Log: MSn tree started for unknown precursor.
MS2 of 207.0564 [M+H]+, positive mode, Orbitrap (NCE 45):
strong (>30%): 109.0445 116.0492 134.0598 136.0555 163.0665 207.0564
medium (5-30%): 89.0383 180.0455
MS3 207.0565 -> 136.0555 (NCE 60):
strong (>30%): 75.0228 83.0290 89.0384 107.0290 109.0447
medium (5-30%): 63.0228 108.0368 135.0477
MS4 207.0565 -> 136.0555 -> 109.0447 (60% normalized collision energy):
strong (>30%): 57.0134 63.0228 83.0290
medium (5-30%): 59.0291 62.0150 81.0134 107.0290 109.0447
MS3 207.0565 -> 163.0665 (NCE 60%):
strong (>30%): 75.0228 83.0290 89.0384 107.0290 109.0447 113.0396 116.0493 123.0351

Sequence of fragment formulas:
C10H8FN2O2+ -(CO2)-> C9H8FN2+
1. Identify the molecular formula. C10H7FN2O2
2. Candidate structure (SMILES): O=C(O)c1ccc(-n2cccn2)c(F)c1
